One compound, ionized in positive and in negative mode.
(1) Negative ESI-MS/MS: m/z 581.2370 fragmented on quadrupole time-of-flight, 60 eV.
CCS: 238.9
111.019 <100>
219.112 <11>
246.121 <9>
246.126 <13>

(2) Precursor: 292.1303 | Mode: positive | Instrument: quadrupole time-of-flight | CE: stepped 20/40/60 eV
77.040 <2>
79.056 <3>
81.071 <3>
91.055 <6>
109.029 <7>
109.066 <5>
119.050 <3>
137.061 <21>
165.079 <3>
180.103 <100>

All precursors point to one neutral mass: 291.1221 from 581.2370 as [2M-H]-, 291.1230 from 292.1303 as [M+H]+.
Which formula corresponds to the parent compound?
C14H17N3O4
Write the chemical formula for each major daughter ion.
from the [M+H]+ precursor, 180.103 C10H14NO2+, 137.061 C8H9O2+, 109.066 C7H9O+, 109.029 C6H5O2+, 91.055 C7H7+
Give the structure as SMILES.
CC(C)c1ccoc1C(=O)NCCn1cnc(C(=O)O)c1
